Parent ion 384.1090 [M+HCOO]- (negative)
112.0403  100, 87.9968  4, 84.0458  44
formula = C14H18ClN5O3
groups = amide, lactam, pyrazole, aryl chloride
smiles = CNC(=O)C1CC(=O)N(C2CN(C(=O)c3c(Cl)cnn3C)C2)C1
instrument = Bruker timsTOF Pro 2
collision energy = 60 eV
ccs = 185.6
